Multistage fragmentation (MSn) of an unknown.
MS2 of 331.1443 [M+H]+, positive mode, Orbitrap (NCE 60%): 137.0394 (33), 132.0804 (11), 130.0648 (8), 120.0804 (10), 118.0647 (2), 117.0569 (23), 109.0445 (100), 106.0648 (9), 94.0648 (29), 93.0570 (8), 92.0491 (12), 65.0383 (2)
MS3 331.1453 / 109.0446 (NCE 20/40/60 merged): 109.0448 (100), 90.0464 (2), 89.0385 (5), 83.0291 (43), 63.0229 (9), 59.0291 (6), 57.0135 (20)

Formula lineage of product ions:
C18H20FN2O3+, minus C11H14N2O3 gives C7H6F+
{"formula": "C18H19FN2O3", "smiles": "O=C(NCC(CO)Cc1cccnc1)C1Cc2cc(F)ccc2O1"}
